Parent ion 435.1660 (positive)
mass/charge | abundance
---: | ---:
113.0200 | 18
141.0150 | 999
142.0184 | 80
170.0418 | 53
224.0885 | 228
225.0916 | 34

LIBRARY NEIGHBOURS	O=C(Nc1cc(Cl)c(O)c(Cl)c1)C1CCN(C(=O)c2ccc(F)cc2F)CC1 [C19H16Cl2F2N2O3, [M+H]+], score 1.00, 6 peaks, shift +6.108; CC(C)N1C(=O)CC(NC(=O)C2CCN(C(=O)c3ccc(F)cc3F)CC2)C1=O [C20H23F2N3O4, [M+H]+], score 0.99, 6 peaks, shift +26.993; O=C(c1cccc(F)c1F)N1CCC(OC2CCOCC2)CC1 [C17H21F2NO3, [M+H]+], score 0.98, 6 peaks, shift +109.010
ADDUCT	[M+H]+
CANDIDATE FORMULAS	C19H18F4N8 (-0.8 ppm), C23H25ClF2N2O2 (+3.4 ppm), C17H25F6N2O2P (+6.8 ppm); 205 CHNOPSFCl formulas within 10 ppm
FORMULA	C23H25ClF2N2O2
FRAGMENTS	224.0885 C12H12F2NO+, 170.0418 C8H6F2NO+, 141.0150 C7H3F2O+
SMILES	CCc1ccc(Cl)c(CC)c1NC(=O)C1CCN(C(=O)c2ccc(F)cc2F)CC1
INSTRUMENT	Bruker timsTOF Pro 2
COLLISION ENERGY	40 eV
CCS	199.6
